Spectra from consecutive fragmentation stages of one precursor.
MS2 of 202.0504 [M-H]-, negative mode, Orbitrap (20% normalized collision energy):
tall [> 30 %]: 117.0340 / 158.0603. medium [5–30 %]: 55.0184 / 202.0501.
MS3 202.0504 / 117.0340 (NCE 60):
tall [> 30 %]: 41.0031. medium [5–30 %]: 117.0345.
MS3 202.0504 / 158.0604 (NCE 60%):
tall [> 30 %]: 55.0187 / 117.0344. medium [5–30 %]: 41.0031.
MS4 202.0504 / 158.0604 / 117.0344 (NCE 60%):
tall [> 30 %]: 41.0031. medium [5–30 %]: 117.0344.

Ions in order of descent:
C11H8NO3-, minus CO2 gives C10H8NO-, minus C2H3N gives C8H5O-
1. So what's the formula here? C11H9NO3
2. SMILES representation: Cc1nc(-c2ccccc2)oc1C(=O)O
